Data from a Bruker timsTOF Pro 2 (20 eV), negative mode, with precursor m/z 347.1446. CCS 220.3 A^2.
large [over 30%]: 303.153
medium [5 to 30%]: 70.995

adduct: [M-H]-
formula: C18H24N2O3S
fragments: 303.153 C17H23N2OS-
neutral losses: CO2 (carbon dioxide) to 303.153
smiles: Cc1nc(C2CCN(C(=O)CC3=CCCCC3)CC2)sc1C(=O)O
